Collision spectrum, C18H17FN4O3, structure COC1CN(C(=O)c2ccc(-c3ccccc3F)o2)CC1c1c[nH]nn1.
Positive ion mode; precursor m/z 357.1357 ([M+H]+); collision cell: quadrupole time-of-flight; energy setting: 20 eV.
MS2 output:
• 80.050, 5
• 92.050, 4 (C6H6N+)
• 96.056, 2
• 112.076, 15 (C6H10NO+)
• 123.025, 2
• 133.045, 2 (C9H6F+)
• 135.056, 3
• 189.035, 100 (C11H6FO2+)
• 195.088, 34
• 230.061, 3 (C13H9FNO2+)
• 254.099, 3 (C16H13FNO+)
• 284.110, 2
• 297.104, 10
• 312.104, 2
• 329.131, 4
• 357.137, 70 (C18H18FN4O3+)
